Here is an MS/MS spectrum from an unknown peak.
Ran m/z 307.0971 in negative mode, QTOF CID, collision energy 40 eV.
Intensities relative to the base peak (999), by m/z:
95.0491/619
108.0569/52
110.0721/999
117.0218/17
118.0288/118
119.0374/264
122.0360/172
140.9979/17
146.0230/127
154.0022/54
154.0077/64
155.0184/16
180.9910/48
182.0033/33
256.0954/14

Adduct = [M-H]-
Neutral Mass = 308.1040
Precursor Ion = C14H16ClN4O2-
Fragments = 154.0077 C7H5ClNO-; 146.0230 C8H4NO2-; 122.0360 C5H4N3O-; 118.0288 C7H4NO-; 110.0721 C5H8N3-
Formula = C14H17ClN4O2
Smiles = c1(OC)c(Cl)cccc1NCC(=O)Nc1cc(C)nn1C
